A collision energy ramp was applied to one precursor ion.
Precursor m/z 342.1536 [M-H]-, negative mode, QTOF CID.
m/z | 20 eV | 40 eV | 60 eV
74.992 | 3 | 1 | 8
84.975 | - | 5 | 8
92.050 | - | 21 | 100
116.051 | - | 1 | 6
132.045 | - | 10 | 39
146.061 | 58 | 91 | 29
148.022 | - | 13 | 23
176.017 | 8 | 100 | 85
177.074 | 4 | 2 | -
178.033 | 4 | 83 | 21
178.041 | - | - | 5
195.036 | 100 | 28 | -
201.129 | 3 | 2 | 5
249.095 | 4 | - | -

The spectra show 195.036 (C9H9NO2S-) as the strongest signal at low energy, with 92.050 (C6H6N-) taking its place at high energy.
FRAGMENTS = 195.036 C9H9NO2S-, 178.033 C9H8NOS-, 176.017 C9H6NOS-, 148.022 C8H6NS-, 146.061 C9H8NO-, 132.045 C8H6NO-, 92.050 C6H6N-
FORMULA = C20H25NO2S
SMILES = CC(C)(C)c1ccc(CS(=O)CCC(=O)Nc2ccccc2)cc1
